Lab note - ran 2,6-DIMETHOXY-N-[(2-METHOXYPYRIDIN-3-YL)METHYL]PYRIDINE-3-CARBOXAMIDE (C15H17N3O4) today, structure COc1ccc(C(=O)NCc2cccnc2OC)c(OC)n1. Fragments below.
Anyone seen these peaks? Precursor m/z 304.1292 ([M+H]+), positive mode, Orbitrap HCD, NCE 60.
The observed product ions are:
53.038 5
65.038 6
80.049 5 C5H6N+
85.028 20
92.049 13 C6H6N+
94.065 13 C6H8N+
96.044 6 C5H6NO+
98.060 3 C5H8NO+
108.044 9 C6H6NO+
110.060 70 C6H8NO+
122.060 12 C7H8NO+
136.039 26 C7H6NO2+
138.055 3 C7H8NO2+
154.050 5 C7H8NO3+
166.050 100 C8H8NO3+
184.061 6
